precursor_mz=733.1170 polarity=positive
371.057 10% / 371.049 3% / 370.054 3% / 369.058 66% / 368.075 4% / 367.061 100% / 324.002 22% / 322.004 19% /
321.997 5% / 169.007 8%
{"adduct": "[2M+H]+", "neutral_mass": "366.0538", "formula": "C17H16Cl2N2O3", "fragments": "367.061 C17H17Cl2N2O3+; 169.007 C8H6ClO2+", "groups": "amide, methoxy, benzene ring, aryl chloride", "smiles": "COc1ccc(Cl)cc1C(=O)Nc1ccc(Cl)c(C(=O)N(C)C)c1", "instrument": "Bruker timsTOF Pro 2", "collision_energy": "40 eV", "ccs": "252.3"}
